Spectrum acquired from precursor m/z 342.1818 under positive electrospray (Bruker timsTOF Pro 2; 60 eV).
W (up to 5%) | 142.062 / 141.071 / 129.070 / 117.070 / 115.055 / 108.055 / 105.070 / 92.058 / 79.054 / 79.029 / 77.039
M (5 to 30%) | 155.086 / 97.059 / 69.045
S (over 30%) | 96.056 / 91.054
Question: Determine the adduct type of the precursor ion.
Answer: [M+H]+
Question: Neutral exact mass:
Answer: 341.1739
Question: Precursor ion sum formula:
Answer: C19H24N3O3+
Question: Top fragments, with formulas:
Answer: 155.086 C12H11+; 129.070 C10H9+; 117.070 C9H9+; 115.055 C9H7+; 96.056 C4H6N3+; 91.054 C7H7+; 79.029 C4H3N2+; 69.045 C3H5N2+
Question: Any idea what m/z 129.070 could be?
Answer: C10H9+
Question: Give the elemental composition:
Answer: C19H23N3O3
Question: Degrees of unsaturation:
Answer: 10
Question: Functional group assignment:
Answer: carboxylic acid, amide, benzene ring, pyrazole
Question: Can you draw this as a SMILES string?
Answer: O=C(O)Cn1ccc(NC(=O)CC2CCC(c3ccccc3)CC2)n1
Question: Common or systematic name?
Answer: 2-{3-[2-(4-phenylcyclohexyl)acetamido]-1H-pyrazol-1-yl}acetic acid
